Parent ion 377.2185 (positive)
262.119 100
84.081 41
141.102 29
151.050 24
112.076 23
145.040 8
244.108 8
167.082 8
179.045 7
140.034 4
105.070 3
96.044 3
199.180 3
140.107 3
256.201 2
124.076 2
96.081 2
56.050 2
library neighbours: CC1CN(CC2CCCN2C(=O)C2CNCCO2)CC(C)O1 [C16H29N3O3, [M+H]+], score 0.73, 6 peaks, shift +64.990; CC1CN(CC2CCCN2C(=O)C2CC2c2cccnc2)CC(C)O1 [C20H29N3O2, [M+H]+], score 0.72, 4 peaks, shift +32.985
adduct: [M+H]+
candidate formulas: C19H28N4O4 (+0.4 ppm), C20H24N8 (-3.1 ppm), C18H32O8 (+4.0 ppm), C18H33ClN2O4 (-4.4 ppm); 24 CHNOPSFCl formulas within 5 ppm
formula: C19H28N4O4
smiles: CC1CN(CC2CCCN2C(=O)CNC(=O)c2ncccc2O)CC(C)O1
instrument: Orbitrap ID-X
collision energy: NCE 45%
